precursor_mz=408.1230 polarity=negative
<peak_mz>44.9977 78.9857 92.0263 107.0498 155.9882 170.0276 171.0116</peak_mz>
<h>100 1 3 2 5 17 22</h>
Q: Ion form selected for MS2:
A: [M+HCOO]-
Q: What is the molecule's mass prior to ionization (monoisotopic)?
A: 363.1253
Q: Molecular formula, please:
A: C17H21N3O4S
Q: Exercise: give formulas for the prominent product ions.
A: 171.0116 C7H7O3S-
Q: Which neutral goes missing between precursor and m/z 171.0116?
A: C11H15N3O3
Q: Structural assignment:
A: C(NC(=O)CC(C)N)c1cccnc1Oc1cccc(S(C)(=O)=O)c1
Q: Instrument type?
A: Orbitrap ID-X
Q: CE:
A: 60% (normalized)
